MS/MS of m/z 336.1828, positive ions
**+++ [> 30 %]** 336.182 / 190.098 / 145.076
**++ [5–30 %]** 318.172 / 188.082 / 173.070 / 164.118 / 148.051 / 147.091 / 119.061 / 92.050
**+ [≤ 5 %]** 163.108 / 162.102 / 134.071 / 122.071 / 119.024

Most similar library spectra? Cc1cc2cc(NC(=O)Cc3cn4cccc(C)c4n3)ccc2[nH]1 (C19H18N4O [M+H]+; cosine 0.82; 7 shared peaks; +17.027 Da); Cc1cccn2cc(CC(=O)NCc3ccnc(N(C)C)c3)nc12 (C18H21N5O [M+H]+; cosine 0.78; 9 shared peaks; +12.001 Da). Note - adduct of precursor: [M+H]+. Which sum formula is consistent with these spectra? C19H21N5O. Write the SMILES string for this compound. Cc1cccn2cc(CC(=O)Nc3ccc(N4CCCC4)nc3)nc12. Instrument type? Bruker timsTOF Pro 2. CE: stepped 20/40/60 eV. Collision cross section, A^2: 188.9.
